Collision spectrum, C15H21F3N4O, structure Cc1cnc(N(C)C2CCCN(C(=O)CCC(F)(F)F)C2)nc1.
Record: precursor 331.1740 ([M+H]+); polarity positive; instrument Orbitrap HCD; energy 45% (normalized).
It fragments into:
56.0493:3[C3H6N+] 57.0696:5[C4H9+] 84.0805:100[C5H10N+] 98.0960:3[C6H12N+] 124.0868:5[C6H10N3+] 154.0475:3[C5H7F3NO+] 188.0883:6[C9H12F2NO+] 208.0945:22[C9H13F3NO+] 331.1743:12[C15H22F3N4O+]
